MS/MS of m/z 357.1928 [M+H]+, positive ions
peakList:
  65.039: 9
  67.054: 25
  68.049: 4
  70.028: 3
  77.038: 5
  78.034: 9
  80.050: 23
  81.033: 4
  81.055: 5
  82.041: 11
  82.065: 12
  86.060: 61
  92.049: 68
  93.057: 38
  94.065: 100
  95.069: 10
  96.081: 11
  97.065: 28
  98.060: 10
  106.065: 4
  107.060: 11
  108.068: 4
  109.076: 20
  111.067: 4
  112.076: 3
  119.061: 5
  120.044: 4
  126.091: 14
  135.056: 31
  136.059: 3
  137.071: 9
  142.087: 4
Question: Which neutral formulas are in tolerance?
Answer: C16H25FN4O4 (-1.3 ppm), C19H24N4O3 (+1.9 ppm), C16H28N4O3S (-7.5 ppm); 50 CHNOPSFCl formulas within 10 ppm
Question: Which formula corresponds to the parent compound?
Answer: C19H24N4O3
Question: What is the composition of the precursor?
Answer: C19H25N4O3+
Question: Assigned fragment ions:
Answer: 135.056 C7H7N2O+, 94.065 C6H8N+, 93.057 C6H7N+, 92.049 C6H6N+, 86.060 C4H8NO+
Question: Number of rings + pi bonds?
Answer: 10
Question: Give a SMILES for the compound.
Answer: c1(OCC2CC(OC)CN2CC(=O)NCc2cccnc2)cccnc1
Question: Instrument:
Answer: Bruker timsTOF Pro 2
Question: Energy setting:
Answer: 60 eV
Question: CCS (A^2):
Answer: 177.8
